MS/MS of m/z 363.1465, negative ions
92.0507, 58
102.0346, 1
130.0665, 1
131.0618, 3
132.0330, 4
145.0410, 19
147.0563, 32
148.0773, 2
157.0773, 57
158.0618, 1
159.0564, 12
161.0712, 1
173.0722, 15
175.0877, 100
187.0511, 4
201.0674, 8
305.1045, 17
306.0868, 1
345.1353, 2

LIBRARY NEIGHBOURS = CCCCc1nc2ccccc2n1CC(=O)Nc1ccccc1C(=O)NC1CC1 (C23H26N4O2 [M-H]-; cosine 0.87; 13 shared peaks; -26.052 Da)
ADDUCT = [M-H]-
NEUTRAL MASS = 364.1535
FORMULA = C20H20N4O3
PRECURSOR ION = C20H19N4O3-
GROUPS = amide, benzene ring, imidazole
SMILES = Cn1c(=O)n(CC(=O)Nc2ccccc2C(=O)NC2CC2)c2ccccc21
NAME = N-cyclopropyl-2-[2-(3-methyl-2-oxo-2,3-dihydro-1H-1,3-benzodiazol-1-yl)acetamido]benzamide
INSTRUMENT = Bruker timsTOF Pro 2
COLLISION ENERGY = 40 eV
CCS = 187.5
